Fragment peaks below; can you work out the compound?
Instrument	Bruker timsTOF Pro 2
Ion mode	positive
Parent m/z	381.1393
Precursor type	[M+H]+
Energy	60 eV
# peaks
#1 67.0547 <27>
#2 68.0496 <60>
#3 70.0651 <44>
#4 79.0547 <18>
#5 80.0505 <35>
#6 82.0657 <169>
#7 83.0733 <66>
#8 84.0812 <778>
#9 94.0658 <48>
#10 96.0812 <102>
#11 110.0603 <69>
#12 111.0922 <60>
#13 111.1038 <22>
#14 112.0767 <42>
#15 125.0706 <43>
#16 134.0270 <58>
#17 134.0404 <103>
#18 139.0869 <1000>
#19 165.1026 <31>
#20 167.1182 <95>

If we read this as [M+H]+, the neutral should be 381.1393 - 1.0073 = 380.1320 Da.
Of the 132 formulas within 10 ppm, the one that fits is C17H21FN4O3S (+0.5 ppm, RDBE 9).
With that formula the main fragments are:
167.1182 C9H15N2O+, loss of C8H7FN2O2S
139.0869 C7H11N2O+, loss of C10H11FN2O2S
134.0404 C8H5FN+, loss of C9H17N3O3S
110.0603 C6H8NO+, loss of C11H14FN3O2S
96.0812 C6H10N+, loss of C11H12FN3O3S
84.0812 C5H10N+, loss of C12H12FN3O3S; tetrahydropyridinium (piperidine type)
83.0733 C5H9N+, loss of C12H13FN3O3S
82.0657 C5H8N+, loss of C12H14FN3O3S
68.0496 C4H6N+, loss of C13H16FN3O3S
Fragment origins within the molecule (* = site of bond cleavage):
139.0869 *CNC(=O)N1CCCC(*)C1
134.0404 *Cc1ccc(C#N)c(F)c1
110.0603 *C(=O)N1CCCC(*)C1
84.0812 *C1CCCN(*)C1
Conclusion: N-[(4-cyano-3-fluorophenyl)methyl]-3-(1,1-dioxo-1lambda6,2-thiazolidin-2-yl)piperidine-1-carboxamide, C17H21FN4O3S, N#Cc1ccc(CNC(=O)N2CCCC(N3CCCS3(=O)=O)C2)cc1F.
